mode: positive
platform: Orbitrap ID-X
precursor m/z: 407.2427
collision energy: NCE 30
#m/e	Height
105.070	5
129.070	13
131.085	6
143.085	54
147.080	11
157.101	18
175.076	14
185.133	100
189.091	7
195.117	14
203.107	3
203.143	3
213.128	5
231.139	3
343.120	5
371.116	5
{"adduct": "[M+H]+", "neutral_mass": "406.2355", "formula": "C23H34O6", "precursor_ion": "C23H35O6+", "fragments": "185.133 C14H17+, 175.076 C11H11O2+, 157.101 C12H13+, 143.085 C11H11+, 129.070 C10H9+", "class": "Terpene lactones", "smiles": "C=C1C(=O)OC2CC(C)=C(C(C)CCCOC(C)=O)C(OC(=O)CC(C)CC)C12"}
